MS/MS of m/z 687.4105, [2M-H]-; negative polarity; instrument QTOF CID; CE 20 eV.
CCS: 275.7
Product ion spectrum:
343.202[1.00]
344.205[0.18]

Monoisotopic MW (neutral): 344.2100. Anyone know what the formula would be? C20H28N2O3.
